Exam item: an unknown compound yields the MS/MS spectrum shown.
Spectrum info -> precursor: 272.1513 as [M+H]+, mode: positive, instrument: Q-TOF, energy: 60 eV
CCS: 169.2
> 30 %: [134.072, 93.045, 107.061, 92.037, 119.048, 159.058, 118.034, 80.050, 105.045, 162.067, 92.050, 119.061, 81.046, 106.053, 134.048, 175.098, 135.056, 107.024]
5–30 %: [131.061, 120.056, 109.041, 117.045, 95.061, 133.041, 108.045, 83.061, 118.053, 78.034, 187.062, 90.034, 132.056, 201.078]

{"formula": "C14H17N5O", "rdbe": "9", "smiles": "CC#CCNC(=O)c1c(C)nn(C)c1-n1ccnc1C"}
